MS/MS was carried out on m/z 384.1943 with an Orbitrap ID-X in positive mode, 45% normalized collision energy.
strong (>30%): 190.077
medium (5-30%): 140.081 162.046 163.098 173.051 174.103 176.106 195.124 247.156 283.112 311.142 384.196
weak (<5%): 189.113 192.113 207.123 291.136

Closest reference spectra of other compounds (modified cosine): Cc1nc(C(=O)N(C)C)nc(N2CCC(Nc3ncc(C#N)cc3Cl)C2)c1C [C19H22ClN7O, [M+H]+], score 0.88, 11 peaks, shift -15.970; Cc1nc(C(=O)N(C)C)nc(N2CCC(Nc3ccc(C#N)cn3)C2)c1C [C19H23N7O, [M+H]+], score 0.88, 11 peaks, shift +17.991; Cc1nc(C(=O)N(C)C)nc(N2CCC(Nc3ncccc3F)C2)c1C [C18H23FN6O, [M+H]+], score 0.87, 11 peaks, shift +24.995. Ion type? [M+H]+. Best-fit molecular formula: C19H22FN7O. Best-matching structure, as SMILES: Cc1nc(C(=O)N(C)C)nc(N2CCC(Nc3ncc(C#N)cc3F)C2)c1C.
